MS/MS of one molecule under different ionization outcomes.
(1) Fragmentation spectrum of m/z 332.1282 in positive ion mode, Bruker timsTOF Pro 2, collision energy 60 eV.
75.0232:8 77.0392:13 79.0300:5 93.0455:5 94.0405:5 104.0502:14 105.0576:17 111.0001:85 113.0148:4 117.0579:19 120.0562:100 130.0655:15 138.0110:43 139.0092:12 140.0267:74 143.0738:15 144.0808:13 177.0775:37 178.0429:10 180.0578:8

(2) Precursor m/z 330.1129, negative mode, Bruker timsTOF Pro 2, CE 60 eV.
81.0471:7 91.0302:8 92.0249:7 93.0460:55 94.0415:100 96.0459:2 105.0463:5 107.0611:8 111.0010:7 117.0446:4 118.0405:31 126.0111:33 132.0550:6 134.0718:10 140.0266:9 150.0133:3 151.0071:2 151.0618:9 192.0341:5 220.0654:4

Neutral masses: 331.1209 from 332.1282 as [M+H]+, 331.1202 from 330.1129 as [M-H]-.
Q: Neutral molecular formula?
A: C16H18ClN5O
Q: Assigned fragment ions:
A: from the [M+H]+ precursor, 177.0775 C8H9N4O+, 140.0267 C7H7ClN+, 138.0110 C7H5ClN+, 120.0562 C6H6N3+, 111.0001 C6H4Cl+
Q: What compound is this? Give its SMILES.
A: CNC(=O)c1ccc(NC2CCN(c3ccc(Cl)cc3)C2)nn1
